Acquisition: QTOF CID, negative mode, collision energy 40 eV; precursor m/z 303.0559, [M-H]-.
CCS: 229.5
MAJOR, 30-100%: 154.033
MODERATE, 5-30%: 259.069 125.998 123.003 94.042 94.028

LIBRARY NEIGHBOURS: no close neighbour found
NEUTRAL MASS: 304.0630
FORMULA: C13H12N4O3S
FRAGMENTS: 123.003 C5H3N2S-; 94.028 C5H4NO-
SMILES: O=C(O)C1CCCN1C(=O)c1csc(-c2ncccn2)n1
